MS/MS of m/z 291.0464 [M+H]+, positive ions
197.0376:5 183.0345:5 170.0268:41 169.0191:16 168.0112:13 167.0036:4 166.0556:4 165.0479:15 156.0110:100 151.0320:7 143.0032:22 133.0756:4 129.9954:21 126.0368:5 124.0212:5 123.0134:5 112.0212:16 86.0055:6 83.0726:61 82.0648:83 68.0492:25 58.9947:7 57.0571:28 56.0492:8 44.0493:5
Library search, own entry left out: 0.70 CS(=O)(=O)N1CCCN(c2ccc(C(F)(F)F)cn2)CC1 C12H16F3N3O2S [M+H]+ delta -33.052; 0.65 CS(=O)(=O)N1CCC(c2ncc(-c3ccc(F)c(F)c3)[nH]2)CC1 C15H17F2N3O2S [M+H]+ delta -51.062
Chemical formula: C10H14N2O4S2
Product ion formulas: 170.0268 C7H8NO2S+; 156.0110 C6H6NO2S+; 83.0726 C5H9N+; 82.0648 C5H8N+; 57.0571 C3H7N+
Groups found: carboxylic acid, sulfonamide, piperidine, thiazole
SMILES: CS(=O)(=O)N1CCC(c2ncc(C(=O)O)s2)CC1
Structure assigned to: 2-(1-methanesulfonylpiperidin-4-yl)-1,3-thiazole-5-carboxylic acid
Which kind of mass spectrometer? Orbitrap ID-X
Collision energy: 60% (normalized)
